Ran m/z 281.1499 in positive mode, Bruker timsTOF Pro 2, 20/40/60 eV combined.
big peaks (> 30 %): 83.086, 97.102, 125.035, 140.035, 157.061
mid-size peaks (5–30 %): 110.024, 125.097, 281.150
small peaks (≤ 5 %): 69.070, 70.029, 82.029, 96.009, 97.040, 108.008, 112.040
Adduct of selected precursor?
[M+H]+
What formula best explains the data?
C14H20N2O4
Annotated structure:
COC(=O)c1ncoc1CNC(=O)CC1(C)CCCC1
